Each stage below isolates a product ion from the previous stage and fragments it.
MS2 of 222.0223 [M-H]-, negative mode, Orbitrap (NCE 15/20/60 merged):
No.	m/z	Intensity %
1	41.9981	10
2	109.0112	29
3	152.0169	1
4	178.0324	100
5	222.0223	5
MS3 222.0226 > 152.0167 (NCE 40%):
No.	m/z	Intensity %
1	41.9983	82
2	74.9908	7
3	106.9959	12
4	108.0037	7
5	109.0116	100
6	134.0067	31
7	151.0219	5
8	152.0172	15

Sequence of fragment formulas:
C10H8NO3S- -(C3H2O2)-> C7H6NOS-
formula	C10H9NO3S
smiles	CC(C(=O)O)n1sc2ccccc2c1=O
